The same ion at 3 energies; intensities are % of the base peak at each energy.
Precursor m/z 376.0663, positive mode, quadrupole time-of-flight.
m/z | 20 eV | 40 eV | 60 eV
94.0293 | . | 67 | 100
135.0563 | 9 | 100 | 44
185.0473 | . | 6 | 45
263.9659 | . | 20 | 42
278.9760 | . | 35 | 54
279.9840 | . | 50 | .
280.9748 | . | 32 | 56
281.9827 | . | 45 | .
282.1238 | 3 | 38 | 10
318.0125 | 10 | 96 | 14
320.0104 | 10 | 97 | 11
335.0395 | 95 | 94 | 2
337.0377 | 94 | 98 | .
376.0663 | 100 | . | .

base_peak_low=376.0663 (C17H19BrN3O2+); base_peak_high=94.0293 (C5H4NO+)
Which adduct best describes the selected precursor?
[M+H]+
Can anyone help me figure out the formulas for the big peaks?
282.1238 C16H16N3O2+, 135.0563 C7H7N2O+, 94.0293 C5H4NO+
Determine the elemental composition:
C17H18BrN3O2
Annotation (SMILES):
Cc1ncc(C(=O)N2CC(C)(C)Oc3cc(Br)ccc32)c(C)n1
Chemical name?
7-bromo-4-(2,4-dimethylpyrimidine-5-carbonyl)-2,2-dimethyl-3,4-dihydro-2H-1,4-benzoxazine
